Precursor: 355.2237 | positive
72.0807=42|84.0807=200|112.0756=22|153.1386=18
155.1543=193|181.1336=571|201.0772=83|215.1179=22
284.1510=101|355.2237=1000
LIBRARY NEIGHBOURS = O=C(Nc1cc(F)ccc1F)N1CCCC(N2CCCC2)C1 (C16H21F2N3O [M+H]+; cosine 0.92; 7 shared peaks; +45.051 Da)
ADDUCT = [M+H]+
FORMULA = C19H26N6O
PRECURSOR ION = C19H27N6O+
DIAGNOSTIC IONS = 84.0807 = tetrahydropyridinium (piperidine type)
RDBE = 10
SMILES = O=C(Nc1cccc(Cn2cncn2)c1)N1CCCC(N2CCCC2)C1
INSTRUMENT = Orbitrap ID-X
COLLISION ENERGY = NCE 20
